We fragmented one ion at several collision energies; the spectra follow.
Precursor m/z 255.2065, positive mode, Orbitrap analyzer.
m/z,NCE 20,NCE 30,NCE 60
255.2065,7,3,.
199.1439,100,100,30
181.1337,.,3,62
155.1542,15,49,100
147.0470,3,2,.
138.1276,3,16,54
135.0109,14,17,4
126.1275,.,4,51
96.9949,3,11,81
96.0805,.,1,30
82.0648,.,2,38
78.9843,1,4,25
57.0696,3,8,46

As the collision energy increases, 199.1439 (C10H19N2O2+) gives way to 155.1542 (C9H19N2+) as the dominant ion.
adduct	[M+H]+
formula	C14H26N2O2
smiles	CC(C)(C)OC(=O)N1CC(CC2CCNCC2)C1
